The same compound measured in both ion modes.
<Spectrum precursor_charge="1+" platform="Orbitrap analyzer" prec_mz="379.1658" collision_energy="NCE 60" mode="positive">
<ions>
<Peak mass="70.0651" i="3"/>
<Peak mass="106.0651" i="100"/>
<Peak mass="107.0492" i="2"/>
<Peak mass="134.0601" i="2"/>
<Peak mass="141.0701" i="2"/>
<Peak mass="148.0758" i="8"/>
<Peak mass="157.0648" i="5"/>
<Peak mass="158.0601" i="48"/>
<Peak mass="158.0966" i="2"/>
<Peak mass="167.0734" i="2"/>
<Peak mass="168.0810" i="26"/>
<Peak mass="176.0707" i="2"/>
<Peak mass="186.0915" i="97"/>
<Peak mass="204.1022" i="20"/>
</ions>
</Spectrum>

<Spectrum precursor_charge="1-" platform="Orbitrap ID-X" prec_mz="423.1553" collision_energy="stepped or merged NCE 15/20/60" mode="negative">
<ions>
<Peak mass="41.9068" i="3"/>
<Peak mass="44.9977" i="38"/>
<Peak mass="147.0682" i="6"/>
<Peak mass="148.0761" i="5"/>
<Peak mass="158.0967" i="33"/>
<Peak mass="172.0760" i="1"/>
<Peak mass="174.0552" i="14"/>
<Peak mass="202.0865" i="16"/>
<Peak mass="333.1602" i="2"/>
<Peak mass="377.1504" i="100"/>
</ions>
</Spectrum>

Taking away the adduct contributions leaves 378.1585 from 379.1658 as [M+H]+; 378.1571 from 423.1553 as [M+HCOO]-.
Neutral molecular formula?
C22H22N2O4
Exercise: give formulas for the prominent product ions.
from the [M+H]+ precursor, 204.1022 C12H14NO2+; 186.0915 C12H12NO+; 168.0810 C12H10N+; 158.0601 C10H8NO+; 106.0651 C7H8N+
Proposed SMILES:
c1cccc2c1C(=O)OC21CCCN(C(=O)Cc2ccc(NC(C)=O)cc2)C1
